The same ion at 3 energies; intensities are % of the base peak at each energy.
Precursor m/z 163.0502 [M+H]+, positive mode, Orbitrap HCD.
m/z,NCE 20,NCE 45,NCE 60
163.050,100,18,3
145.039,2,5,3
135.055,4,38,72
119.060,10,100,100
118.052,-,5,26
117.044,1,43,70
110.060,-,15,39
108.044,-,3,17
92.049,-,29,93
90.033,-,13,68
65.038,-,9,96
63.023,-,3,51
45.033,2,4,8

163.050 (C8H7N2O2+) is most intense at low collision energy but is overtaken by 119.060 (C7H7N2+) at high collision energy.
- Note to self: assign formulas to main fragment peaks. 135.055 C7H7N2O+; 119.060 C7H7N2+; 118.052 C7H6N2+; 117.044 C7H5N2+
- Formula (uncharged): C8H6N2O2
- Structural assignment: C(=O)(O)c1cnc2[nH]ccc2c1
